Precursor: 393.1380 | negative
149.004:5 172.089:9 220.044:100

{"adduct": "[M-H]-", "formula": "C21H22N4O2S", "fragments": "220.044 C11H10NO2S-, 172.089 C10H10N3-", "smiles": "c1ccccc1-n1cc(C)c(NC(=O)c2ccccc2SCC(=O)N(C)C)n1", "instrument": "Bruker timsTOF Pro 2", "collision_energy": "20 eV", "ccs": "198.8"}
